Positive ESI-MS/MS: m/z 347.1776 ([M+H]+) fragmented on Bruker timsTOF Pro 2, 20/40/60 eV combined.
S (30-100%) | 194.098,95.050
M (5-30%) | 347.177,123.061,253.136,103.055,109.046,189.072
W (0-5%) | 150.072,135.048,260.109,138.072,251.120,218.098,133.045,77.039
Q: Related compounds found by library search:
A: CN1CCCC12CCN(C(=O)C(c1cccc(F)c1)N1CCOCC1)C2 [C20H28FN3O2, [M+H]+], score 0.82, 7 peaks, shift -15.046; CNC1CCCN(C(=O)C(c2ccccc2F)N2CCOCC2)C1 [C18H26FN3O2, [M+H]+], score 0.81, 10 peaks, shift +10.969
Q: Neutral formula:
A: C19H23FN2O3
Q: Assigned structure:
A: Cc1ccc(CN(C)C(=O)C(c2cccc(F)c2)N2CCOCC2)o1
Q: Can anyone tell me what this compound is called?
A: 2-(3-fluorophenyl)-N-methyl-N-[(5-methylfuran-2-yl)methyl]-2-(morpholin-4-yl)acetamide
